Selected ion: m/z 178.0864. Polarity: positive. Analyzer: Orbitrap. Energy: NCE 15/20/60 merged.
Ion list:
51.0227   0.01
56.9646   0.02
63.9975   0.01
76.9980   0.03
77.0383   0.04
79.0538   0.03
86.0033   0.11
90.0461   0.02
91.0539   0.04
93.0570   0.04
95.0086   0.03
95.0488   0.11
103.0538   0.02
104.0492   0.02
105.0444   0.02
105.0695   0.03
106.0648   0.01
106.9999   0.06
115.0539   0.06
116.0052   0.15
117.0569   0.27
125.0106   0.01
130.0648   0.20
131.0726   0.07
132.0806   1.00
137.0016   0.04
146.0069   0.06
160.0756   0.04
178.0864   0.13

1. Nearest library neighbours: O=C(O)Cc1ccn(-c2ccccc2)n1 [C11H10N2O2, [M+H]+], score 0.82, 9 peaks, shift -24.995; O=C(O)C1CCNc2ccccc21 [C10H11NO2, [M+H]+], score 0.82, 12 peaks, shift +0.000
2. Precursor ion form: [M+H]+
3. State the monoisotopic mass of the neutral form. 177.0790
4. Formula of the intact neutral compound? C10H11NO2
5. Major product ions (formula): 160.0756 C10H10NO+, 132.0806 C9H10N+, 131.0726 C9H9N+, 130.0648 C9H8N+, 117.0569 C8H7N+, 115.0539 C9H7+, 93.0570 C6H7N+, 77.0383 C6H5+
6. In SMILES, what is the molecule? O=C(O)C1(Nc2ccccc2)CC1
